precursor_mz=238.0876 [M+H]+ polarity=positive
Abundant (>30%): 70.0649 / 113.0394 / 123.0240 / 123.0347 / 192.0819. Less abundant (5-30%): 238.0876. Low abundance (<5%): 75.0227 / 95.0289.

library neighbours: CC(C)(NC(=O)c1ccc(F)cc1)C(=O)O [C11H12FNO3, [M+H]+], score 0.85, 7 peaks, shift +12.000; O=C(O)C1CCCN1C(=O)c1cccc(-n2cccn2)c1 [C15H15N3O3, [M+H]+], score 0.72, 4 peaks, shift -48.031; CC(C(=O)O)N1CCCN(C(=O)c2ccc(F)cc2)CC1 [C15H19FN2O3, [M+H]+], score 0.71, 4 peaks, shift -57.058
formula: C12H12FNO3
fragments: 192.0819 C11H11FNO+; 123.0240 C7H4FO+; 95.0289 C6H4F+; 70.0649 C4H8N+
diagnostic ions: 70.0649 = pyrrolinium (proline/pyrrolidine immonium)
smiles: O=C(O)C1CCCN1C(=O)c1ccc(F)cc1
instrument: Orbitrap ID-X
collision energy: merged NCE 15/20/30/60
